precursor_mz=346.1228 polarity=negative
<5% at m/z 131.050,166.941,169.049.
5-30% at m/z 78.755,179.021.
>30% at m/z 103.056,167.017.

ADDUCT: [M-H]-
CANDIDATE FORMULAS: C17H21N3O3S (-0.8 ppm), C12H24F2NO6P (-2.5 ppm), C9H26ClN7OS2 (-8.1 ppm), C9H17F4N7O3 (-8.1 ppm); 72 CHNOPSFCl formulas within 10 ppm
FORMULA: C17H21N3O3S
FRAGMENTS: 167.017 C8H7O2S-, 103.056 C8H7-
SMILES: CC(C)c1nn(C)cc1C(=O)NCC1CS(=O)(=O)c2ccccc21
INSTRUMENT: Bruker timsTOF Pro 2
COLLISION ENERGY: 40 eV
CCS: 185.8
